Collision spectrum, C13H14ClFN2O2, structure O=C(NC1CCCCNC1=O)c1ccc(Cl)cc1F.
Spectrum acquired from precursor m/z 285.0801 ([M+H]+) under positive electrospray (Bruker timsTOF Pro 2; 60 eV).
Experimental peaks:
# m/z	intensité	attribution
128.991	100	C6H3ClF+
108.984	36	C6H2Cl+
84.081	29	C5H10N+
74.016	6	C6H2+
93.014	4	C6H2F+
94.021	2	C6H3F+
CCS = 158.8
